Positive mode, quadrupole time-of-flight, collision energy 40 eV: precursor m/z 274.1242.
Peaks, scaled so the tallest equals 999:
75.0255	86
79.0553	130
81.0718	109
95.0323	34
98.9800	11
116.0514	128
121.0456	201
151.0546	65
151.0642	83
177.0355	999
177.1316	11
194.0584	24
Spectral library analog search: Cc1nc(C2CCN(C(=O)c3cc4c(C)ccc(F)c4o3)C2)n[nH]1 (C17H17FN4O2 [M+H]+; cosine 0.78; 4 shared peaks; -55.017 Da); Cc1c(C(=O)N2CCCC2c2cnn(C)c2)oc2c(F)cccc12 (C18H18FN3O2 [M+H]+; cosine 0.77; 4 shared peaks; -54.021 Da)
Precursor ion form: [M+H-NH3]+
Assigned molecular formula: C16H19FN2O2
Q: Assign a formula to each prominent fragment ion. 177.0355 C10H6FO2+; 121.0456 C8H6F+; 81.0718 C6H9+
What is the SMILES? Cc1ccc(F)c2oc(C(=O)NC3(CN)CCCC3)cc12
